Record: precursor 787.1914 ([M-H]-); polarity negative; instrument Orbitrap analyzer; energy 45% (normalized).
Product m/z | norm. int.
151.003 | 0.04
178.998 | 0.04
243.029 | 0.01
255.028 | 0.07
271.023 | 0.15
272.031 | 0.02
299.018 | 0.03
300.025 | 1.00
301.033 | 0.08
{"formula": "C33H40O22", "np_class": "Shikimates and Phenylpropanoids > Flavonoids", "smiles": "O=c1c(OC2OC(CO)C(O)C(O)C2OC2OC(CO)C(O)C(O)C2OC2OC(CO)C(O)C(O)C2O)c(-c2ccc(O)c(O)c2)oc2cc(O)cc(O)c12", "main_genus": "Pisum"}
